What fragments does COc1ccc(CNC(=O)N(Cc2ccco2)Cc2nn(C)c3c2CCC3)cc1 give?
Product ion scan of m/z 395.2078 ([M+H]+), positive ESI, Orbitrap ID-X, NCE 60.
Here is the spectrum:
67.0539=28 <C5H7+>; 81.0332=185 <C5H5O+>; 121.0645=162 <C8H9O+>; 135.0914=1000 <C8H11N2+>
